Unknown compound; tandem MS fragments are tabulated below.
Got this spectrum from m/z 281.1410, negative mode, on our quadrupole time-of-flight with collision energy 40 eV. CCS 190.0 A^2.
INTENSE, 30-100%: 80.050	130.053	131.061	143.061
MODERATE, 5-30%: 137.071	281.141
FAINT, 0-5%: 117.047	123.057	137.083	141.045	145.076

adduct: [M-H]-
formula: C16H18N4O
groups: amide; benzene ring; imidazole
smiles: c12ccccc1nc(CCN(C)C(=O)c1cccn1C)[nH]2
